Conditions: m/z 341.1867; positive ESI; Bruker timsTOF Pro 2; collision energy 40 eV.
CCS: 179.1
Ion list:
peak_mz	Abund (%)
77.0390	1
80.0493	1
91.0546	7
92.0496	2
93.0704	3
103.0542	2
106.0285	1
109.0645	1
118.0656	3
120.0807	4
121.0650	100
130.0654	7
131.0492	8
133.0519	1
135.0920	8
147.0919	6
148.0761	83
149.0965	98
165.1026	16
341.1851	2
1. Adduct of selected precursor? [M+H]+
2. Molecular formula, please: C20H24N2O3
3. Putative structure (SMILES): CCC(C(=O)NC1CCOC1c1cccnc1)c1ccc(OC)cc1
